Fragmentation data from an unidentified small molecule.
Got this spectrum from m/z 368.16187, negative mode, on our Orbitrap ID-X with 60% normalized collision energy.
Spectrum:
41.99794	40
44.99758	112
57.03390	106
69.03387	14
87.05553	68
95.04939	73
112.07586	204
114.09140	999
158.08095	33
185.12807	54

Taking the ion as [M+HCOO]-, the neutral mass is 368.16187 - 44.9982 = 323.1637 Da.
Of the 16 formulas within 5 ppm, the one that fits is C16H22FN3O3 (-2.6 ppm, RDBE 7).
How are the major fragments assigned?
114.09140 C6H12NO-, loss of C11H11FN2O4
112.07586 C6H10NO-, loss of C11H13FN2O4
95.04939 C6H7O-, loss of C11H16FN3O4
57.03390 C3H5O-, loss of C14H18FN3O4
44.99758 CHO2-, loss of C16H22FN3O3
Bond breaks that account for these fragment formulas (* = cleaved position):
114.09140 *NC1CCCC(O*)C1
112.07586 *NC1CCCC(O*)C1
95.04939 *OC1CCCC(*)C1
The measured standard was 3-(3-Ethylureido)cyclohexyl (4-fluorophenyl)carbamate (C16H22FN3O3), SMILES CCNC(=O)NC1CCCC(OC(=O)Nc2ccc(F)cc2)C1.
